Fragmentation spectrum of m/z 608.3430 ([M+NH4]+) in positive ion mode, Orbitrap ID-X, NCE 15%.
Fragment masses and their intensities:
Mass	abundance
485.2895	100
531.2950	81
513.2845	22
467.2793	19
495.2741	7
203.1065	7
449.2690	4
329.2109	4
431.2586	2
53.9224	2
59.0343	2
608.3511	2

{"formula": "C32H46O10", "smiles": "CC(=O)OC(C)(C)C=CC(=O)C(C)(O)C1C(O)CC2(C)C3CC=C(C(C)(C)C(=O)O)C(CC(=O)O)C3(C)C(=O)CC12C"}
